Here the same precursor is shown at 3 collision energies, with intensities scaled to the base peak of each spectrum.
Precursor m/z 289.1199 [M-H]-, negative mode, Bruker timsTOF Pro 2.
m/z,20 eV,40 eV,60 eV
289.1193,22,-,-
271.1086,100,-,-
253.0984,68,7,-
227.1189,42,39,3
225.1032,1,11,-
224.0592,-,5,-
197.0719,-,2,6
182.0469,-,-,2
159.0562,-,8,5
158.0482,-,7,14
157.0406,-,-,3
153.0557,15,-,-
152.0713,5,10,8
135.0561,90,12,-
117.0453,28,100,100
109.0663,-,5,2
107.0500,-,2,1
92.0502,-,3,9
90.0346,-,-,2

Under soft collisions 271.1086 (C15H15N2O3-) leads; under hard collisions 117.0453 (C7H5N2-) leads.
FRAGMENTS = 271.1086 C15H15N2O3-, 253.0984 C15H13N2O2-, 227.1189 C14H15N2O-, 225.1032 C14H13N2O-, 153.0557 C8H9O3-, 135.0561 C7H7N2O-, 117.0453 C7H5N2-
FORMULA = C15H18N2O4
SMILES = NC(=O)c1ccccc1NC(=O)CC1(C(=O)O)CCCC1
